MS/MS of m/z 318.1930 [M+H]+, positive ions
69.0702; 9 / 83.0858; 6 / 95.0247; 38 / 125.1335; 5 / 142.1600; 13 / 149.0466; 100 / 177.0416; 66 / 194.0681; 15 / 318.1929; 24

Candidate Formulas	C11H26F3N5S (-1.2 ppm), C16H23N5O2 (+1.7 ppm), C16H31NOS2 (+3.2 ppm), C11H23F4N5O (+5.8 ppm), C14H22F3N5 (+9.4 ppm); 15 CHNOPSFCl formulas within 10 ppm
Formula	C16H23N5O2
Groups	amide; pyrazole
Smiles	CC1CC(C)(C)CCC1NC(=O)Cn1ncn2nccc2c1=O
Instrument	Bruker timsTOF Pro 2
Collision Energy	stepped 20/40/60 eV
Ccs	178.0
